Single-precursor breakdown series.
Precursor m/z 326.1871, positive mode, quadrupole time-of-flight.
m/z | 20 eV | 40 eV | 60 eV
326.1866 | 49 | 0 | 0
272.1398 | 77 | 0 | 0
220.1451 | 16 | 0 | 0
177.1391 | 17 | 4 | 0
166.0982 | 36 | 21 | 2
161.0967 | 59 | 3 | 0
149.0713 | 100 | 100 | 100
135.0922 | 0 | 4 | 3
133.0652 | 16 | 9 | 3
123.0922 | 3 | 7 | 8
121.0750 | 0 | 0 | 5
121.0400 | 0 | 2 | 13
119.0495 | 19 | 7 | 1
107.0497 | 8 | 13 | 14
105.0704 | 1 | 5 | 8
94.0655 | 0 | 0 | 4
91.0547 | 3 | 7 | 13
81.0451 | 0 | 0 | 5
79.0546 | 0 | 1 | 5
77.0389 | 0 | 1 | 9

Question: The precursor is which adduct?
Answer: [M+H]+
Question: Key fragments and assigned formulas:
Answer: 272.1398 C15H18N3O2+, 166.0982 C8H12N3O+, 161.0967 C11H13O+, 149.0713 C8H9N2O+, 133.0652 C9H9O+, 121.0400 C6H5N2O+, 119.0495 C8H7O+, 107.0497 C7H7O+
Question: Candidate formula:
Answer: C19H23N3O2
Question: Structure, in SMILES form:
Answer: O=C(NCc1ccccc1OCC1CC1)c1cnn2c1CCCC2
